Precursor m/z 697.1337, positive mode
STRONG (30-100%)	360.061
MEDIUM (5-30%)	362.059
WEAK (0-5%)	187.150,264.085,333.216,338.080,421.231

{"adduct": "[2M+Na]+", "formula": "C16H16ClNO5", "smiles": "CN(C(=O)c1ccoc1CC(=O)OC)c1ccc(OC)c(Cl)c1", "instrument": "Bruker timsTOF Pro 2", "collision_energy": "40 eV", "ccs": "251.6"}
